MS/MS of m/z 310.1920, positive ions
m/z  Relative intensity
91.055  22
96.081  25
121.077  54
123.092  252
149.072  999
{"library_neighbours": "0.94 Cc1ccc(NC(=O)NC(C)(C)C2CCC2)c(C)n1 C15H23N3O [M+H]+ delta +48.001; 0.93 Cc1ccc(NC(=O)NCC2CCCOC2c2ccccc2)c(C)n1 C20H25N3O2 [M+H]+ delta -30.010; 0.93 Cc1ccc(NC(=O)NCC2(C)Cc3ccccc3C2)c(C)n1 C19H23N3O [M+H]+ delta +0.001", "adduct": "[M+H]+", "neutral_mass": "309.1841", "candidate_formulas": "C11H25ClFN7 (+1.0 ppm), C19H23N3O (+2.0 ppm), C9H24FN9S (-3.9 ppm), C12H20FN9 (+7.0 ppm), C14H29FNO3P (-7.1 ppm); 16 CHNOPSFCl formulas within 10 ppm", "formula": "C19H23N3O", "rdbe": "10", "smiles": "Cc1ccc(NC(=O)NC(Cc2ccccc2)C2CC2)c(C)n1", "name": "1-(1-cyclopropyl-2-phenylethyl)-3-(2,6-dimethylpyridin-3-yl)urea", "instrument": "Bruker timsTOF Pro 2", "collision_energy": "40 eV", "ccs": "177.9"}
